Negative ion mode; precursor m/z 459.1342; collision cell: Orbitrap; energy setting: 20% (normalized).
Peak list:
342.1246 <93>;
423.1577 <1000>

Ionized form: [M+Cl]-. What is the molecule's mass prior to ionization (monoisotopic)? 424.1648. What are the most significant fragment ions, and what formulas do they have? 423.1577 C24H19N6O2-. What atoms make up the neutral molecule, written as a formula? C24H20N6O2. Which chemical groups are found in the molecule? amide, benzene ring, pyridine. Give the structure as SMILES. Cc1ccc(-c2cc(C(=O)NCc3nncn3-c3ccccc3)c3c(C)noc3n2)cc1.
